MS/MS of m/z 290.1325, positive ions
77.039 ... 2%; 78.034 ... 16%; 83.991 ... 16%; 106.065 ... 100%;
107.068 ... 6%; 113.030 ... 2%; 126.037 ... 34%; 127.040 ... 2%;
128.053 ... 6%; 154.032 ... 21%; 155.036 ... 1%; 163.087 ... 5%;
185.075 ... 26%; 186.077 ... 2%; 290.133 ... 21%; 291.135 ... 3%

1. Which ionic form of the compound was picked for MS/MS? [M+H]+
2. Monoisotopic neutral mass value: 289.1249
3. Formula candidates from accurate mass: C9H18F3N3O4 (+1.0 ppm), C15H19N3OS (+1.2 ppm), C12H17F2N3O3 (+4.9 ppm); 26 CHNOPSFCl formulas within 10 ppm
4. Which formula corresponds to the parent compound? C15H19N3OS
5. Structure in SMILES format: CC(C)c1ncc(C(=O)N(C)C(C)c2ccccn2)s1
6. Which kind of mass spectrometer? Bruker timsTOF Pro 2
7. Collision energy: 20/40/60 eV combined
8. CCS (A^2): 170.9
